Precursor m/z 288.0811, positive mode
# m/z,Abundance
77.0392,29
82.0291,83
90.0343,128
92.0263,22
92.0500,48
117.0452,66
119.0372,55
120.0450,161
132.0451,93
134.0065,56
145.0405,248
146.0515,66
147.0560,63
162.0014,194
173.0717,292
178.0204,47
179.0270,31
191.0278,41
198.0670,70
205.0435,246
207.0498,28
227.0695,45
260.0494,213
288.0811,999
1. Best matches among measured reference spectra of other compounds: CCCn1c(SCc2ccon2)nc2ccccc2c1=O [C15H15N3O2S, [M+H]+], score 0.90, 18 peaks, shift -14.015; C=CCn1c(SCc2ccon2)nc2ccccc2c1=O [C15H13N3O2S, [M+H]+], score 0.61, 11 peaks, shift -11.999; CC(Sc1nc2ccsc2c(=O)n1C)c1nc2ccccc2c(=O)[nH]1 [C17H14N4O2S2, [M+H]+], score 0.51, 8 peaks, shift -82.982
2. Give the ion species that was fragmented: [M+H]+
3. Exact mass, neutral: 287.0728
4. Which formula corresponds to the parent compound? C14H13N3O2S
5. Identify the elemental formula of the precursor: C14H14N3O2S+
6. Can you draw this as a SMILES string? CCn1c(SCc2ccon2)nc2ccccc2c1=O
7. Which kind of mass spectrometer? Bruker timsTOF Pro 2
8. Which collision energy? stepped 20/40/60 eV
9. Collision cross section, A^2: 158.6
